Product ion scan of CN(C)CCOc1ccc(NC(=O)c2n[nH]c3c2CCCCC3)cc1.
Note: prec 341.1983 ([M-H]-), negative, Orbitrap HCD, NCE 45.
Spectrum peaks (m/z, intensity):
strong (>30%): 269.1176 [C15H15N3O2-]
medium (5-30%): 41.9983 [CNO-] 107.0377 [C6H5NO-] 135.0930 [C8H11N2-]
weak (<5%): 118.0300 [C7H4NO-] 226.1117 [C14H14N2O-] 341.1997 [C19H25N4O2-]
